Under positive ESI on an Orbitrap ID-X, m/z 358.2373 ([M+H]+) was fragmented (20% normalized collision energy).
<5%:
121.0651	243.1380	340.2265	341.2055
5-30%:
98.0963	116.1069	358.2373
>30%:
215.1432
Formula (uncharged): C22H31NO3
Tentative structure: COc1cccc(CC2(C(=O)NC3CCCCC3O)CC3CCC2C3)c1
